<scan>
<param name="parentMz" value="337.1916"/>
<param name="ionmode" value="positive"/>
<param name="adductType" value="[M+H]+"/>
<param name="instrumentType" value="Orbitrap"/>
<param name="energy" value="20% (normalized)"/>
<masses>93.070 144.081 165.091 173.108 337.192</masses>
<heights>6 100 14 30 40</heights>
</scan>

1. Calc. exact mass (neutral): 336.1838
2. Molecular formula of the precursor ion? C21H25N2O2+
3. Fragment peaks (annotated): 165.091 C10H13O2+, 144.081 C10H10N+, 93.070 C7H9+
4. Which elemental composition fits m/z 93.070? C7H9+
5. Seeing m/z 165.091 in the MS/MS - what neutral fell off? C11H12N2
6. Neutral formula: C21H24N2O2
7. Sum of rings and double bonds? 11
8. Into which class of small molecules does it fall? Alkaloids and derivatives / Ibogan-type alkaloids
9. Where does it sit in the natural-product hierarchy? Alkaloids; Tryptophan alkaloids; Iboga type
10. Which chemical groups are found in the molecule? ester; methoxy; tertiary amine; benzene ring; indole; piperidine
11. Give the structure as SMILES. CCC1=CC2CN3CCc4c([nH]c5ccccc45)C(C(=O)OC)(C2)C13
12. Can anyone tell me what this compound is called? Catharanthine
